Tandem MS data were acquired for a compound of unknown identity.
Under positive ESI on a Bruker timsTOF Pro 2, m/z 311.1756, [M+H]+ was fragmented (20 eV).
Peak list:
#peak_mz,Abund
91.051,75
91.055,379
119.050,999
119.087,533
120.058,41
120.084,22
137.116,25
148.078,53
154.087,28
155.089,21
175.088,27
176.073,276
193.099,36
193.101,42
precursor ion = C19H23N2O2+
fragments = 119.087 C9H11+, 119.050 C8H7O+, 91.055 C7H7+
diagnostic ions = 91.055 = benzyl/tropylium
formula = C19H22N2O2
groups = amide; benzene ring
smiles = CCC(NC(=O)CNC(=O)c1ccccc1C)c1ccccc1
name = 2-[(2-methylphenyl)formamido]-N-(1-phenylpropyl)acetamide
